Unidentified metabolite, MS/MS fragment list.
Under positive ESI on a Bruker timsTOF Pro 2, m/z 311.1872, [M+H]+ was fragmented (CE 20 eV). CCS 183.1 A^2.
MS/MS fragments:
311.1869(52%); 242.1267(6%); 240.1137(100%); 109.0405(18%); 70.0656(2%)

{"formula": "C18H22N4O", "smiles": "Cn1cc(C(=O)N2CCc3c(CN4CCCC4)cccc32)cn1"}
